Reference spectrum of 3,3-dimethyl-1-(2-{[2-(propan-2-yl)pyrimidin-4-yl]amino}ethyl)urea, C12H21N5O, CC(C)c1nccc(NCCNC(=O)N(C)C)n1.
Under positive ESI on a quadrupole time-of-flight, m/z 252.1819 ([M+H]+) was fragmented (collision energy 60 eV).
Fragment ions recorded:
69.045:8 72.045:100 80.050:11 95.049:10 95.061:31 107.061:51 115.087:33 121.076:43 123.090:7 136.090:20 138.104:25 148.087:15 151.111:10 191.094:33 207.124:10
